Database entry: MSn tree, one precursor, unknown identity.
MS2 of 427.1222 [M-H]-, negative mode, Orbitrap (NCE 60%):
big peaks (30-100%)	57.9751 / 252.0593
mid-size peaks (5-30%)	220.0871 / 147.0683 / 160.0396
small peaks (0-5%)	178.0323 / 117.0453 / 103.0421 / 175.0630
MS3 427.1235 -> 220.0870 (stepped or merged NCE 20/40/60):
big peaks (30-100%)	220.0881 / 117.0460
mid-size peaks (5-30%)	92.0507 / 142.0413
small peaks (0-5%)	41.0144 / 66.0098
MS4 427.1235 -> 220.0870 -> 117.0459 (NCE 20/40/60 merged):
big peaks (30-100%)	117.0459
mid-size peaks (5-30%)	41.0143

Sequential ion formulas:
C24H19N4O2S- -(C10H9NO2S)-> C14H10N3-
1. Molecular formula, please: C24H20N4O2S
2. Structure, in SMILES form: CC(=O)Nc1ccc(C(=O)CSc2nnc(-c3ccccc3)n2-c2ccccc2)cc1
